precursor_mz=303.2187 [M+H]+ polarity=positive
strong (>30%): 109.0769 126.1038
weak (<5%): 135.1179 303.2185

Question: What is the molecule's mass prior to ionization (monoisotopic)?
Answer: 302.2107
Question: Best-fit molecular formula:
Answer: C17H26N4O
Question: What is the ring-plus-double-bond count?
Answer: 7
Question: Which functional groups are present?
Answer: urea, pyrazole
Question: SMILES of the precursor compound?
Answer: CC(NC(=O)NC12CC3CC(CC(C3)C1)C2)c1ccn(C)n1
Question: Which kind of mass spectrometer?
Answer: Bruker timsTOF Pro 2
Question: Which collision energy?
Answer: 20 eV
Question: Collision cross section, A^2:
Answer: 176.4
